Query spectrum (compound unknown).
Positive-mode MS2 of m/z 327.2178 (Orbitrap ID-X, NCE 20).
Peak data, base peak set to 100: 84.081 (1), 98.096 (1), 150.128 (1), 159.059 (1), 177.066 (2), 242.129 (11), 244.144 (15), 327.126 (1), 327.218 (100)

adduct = [M+H]+
formula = C19H26N4O
smiles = Cc1ccn2cc(C(=O)N3CCC(N4CCCCC4)CC3)nc2c1
